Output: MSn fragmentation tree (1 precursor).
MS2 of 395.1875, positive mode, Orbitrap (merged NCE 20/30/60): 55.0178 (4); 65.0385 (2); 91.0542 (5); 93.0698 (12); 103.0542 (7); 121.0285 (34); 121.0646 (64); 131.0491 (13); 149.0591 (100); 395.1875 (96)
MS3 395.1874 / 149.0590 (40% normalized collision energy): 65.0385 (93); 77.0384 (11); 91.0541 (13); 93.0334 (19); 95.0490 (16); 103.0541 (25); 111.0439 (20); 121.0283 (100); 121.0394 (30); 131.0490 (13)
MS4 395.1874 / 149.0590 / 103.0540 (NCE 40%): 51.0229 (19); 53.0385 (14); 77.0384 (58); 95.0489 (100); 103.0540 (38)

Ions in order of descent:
C22H24FN4O2+, minus C13H15FN4 gives C9H9O2+, minus CH2O2 gives C8H7+
Note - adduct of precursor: [M+H]+
Composition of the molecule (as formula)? C22H23FN4O2
Structure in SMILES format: CCOc1ccccc1C(=O)N1CCN(c2nccn2-c2ccccc2F)CC1
